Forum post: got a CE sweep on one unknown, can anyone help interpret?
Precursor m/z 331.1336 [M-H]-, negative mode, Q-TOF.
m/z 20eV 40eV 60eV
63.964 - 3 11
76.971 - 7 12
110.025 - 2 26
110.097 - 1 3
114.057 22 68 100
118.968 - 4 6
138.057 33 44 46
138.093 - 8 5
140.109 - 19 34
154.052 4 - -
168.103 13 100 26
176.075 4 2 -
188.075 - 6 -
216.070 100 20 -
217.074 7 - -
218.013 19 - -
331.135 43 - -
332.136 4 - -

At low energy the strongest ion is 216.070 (C9H14NO3S-), but at high energy 114.057 (C5H8NO2-) outgrows it.
FRAGMENTS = 218.013 C7H8NO5S-; 216.070 C9H14NO3S-; 138.057 C7H8NO2-; 114.057 C5H8NO2-; 110.025 C5H4NO2-; 76.971 CHO2S-; 63.964 O2S-
FORMULA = C14H24N2O5S
SMILES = CC1CCC(NS(=O)(=O)CC(=O)N2CCCC2C(=O)O)CC1
